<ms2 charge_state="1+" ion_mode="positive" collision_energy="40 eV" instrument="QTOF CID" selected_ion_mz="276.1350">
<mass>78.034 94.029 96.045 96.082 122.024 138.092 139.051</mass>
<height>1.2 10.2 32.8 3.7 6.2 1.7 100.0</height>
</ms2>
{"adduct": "[M+H]+", "candidate_formulas": "C14H17N3O3 (+2.7 ppm), C12H22NO4P (-3.3 ppm), C13H22ClNO3 (-4.0 ppm), C9H18ClN7O (+5.8 ppm); 17 CHNOPSFCl formulas within 10 ppm", "formula": "C14H17N3O3", "smiles": "Cc1noc(C)c1C(C)(C)NC(=O)c1cncc(O)c1"}
